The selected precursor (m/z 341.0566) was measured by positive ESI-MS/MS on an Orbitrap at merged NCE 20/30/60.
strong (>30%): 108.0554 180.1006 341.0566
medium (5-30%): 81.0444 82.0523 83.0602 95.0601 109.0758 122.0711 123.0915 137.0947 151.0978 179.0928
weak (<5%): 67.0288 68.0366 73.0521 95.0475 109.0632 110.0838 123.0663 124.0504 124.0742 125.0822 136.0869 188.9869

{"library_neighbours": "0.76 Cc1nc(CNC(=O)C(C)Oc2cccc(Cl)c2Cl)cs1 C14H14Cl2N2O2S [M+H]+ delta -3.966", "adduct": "[M+H]+", "neutral_mass": "340.0494", "formula": "C14H14Cl2N4O2", "precursor_ion": "C14H15Cl2N4O2+", "smiles": "CC(Oc1cc(Cl)ccc1Cl)C(=O)NN=Cc1ccnn1C"}
